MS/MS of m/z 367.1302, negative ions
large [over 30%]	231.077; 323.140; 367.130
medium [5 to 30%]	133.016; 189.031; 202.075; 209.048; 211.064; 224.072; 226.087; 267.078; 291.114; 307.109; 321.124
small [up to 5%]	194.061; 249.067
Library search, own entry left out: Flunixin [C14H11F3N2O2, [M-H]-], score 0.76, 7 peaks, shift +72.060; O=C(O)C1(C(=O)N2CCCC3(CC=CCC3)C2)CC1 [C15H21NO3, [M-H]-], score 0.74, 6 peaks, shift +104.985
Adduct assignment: [M-H]-
Elemental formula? C20H20N2O5
Label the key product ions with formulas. 323.140 C19H19N2O3-, 307.109 C18H15N2O3-, 291.114 C18H15N2O2-, 267.078 C15H11N2O3-, 231.077 C12H11N2O3-
Structure, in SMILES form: OC(=O)c1ccc(C(=O)Nc2cc(C(=O)N3CCCC3)ccc2OC)cc1
Which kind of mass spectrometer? Bruker timsTOF Pro 2
CE: 20/40/60 eV combined
Collision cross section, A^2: 213.7
